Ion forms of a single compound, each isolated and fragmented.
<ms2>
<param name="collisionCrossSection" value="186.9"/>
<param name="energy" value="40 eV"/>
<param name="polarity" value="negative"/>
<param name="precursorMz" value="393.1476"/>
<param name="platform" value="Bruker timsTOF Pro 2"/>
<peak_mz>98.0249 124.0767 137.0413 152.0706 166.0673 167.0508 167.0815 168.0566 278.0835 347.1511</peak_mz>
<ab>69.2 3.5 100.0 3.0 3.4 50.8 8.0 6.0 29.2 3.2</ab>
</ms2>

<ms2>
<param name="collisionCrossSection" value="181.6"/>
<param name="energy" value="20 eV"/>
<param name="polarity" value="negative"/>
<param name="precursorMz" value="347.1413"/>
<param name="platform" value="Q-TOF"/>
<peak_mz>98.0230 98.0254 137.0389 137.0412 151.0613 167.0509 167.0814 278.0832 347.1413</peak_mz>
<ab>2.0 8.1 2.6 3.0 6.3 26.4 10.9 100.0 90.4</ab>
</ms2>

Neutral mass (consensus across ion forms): 348.1494 from 393.1476 as [M+HCOO]-; 348.1486 from 347.1413 as [M-H]-
FORMULA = C18H21FN2O4
FRAGMENTS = from the [M-H]- precursor, 278.0832 C14H13FNO4-, 167.0814 C8H11N2O2-, 167.0509 C9H8FO2-
SMILES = O=C(NCCc1cc(F)cc2c1OCOC2)C1CC(=O)N(C2CC2)C1
